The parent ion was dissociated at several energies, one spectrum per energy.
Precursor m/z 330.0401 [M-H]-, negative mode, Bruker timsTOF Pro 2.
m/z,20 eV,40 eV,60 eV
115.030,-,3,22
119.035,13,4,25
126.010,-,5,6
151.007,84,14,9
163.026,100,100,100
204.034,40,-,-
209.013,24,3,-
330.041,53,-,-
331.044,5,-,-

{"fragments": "163.026 C6H3N4O2-, 119.035 C5H3N4-", "formula": "C14H10ClN5O3", "smiles": "O=C(Cn1c(-c2ncccn2)noc1=O)Nc1ccccc1Cl"}
